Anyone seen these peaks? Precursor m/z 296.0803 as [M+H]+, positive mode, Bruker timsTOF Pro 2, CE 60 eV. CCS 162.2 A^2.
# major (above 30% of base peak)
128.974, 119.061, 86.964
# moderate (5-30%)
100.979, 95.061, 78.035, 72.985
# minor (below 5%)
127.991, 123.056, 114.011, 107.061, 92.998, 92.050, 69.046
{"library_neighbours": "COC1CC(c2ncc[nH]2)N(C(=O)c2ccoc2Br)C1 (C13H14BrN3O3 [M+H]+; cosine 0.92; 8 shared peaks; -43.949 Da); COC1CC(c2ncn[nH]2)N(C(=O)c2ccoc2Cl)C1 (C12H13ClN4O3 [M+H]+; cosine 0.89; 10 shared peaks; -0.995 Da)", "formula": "C13H14ClN3O3", "smiles": "COC1CC(c2ncc[nH]2)N(C(=O)c2ccoc2Cl)C1"}
